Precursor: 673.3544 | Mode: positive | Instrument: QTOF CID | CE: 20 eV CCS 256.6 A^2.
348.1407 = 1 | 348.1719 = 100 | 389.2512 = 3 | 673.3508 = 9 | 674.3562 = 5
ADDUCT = [2M+Na]+
FORMULA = C16H27N3O2S
FRAGMENTS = 348.1719 C16H27N3NaO2S+
RDBE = 5
